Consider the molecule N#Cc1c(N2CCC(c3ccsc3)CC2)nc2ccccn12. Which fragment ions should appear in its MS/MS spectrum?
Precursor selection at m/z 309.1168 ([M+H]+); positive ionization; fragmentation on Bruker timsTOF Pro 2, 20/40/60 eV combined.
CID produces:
 Product m/z       RA [%]
-------------------------
      78.034            7
      97.011            3
     143.048           11
     144.056           14
     169.051           12
     170.070           12
     171.067           63
     197.083           13
     199.098            4
     225.114            8
     266.075            7
     309.119          100
